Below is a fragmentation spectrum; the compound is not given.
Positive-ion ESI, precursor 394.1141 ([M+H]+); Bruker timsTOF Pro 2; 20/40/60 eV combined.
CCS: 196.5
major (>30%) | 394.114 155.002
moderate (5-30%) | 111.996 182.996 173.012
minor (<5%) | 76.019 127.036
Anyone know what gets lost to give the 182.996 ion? C12H15F2N
Suggest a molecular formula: C19H18ClF2N3O2
Total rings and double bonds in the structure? 11
Assigned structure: NC(=O)c1cnc(C(=O)N2CCC(Cc3ccc(F)c(F)c3)CC2)c(Cl)c1
